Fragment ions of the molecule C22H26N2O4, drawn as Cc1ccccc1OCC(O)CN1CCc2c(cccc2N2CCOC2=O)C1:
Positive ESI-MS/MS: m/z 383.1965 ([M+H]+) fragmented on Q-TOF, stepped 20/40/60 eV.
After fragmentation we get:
- s, over 30%: 383.1988
- m, 5 to 30%: 231.1139 257.1298 202.0872 275.1401 158.0974 130.0660
- w, up to 5%: 143.0740 217.0981 115.0548 117.0651 91.0546 156.0817 147.0812 116.0622
Collision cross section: 192.2
